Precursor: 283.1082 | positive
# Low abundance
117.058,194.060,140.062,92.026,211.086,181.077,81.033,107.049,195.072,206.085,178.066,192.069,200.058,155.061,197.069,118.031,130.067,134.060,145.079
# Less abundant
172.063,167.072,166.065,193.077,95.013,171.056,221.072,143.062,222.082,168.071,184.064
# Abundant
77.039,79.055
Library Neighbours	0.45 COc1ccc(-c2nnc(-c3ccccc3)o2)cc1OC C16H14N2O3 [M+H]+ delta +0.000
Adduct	[M+H]+
Formula	C16H14N2O3
Smiles	COc1ccc(-c2noc(C3CC3c3ccco3)n2)cc1
Instrument	Bruker timsTOF Pro 2
Collision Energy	60 eV
Ccs	163.1
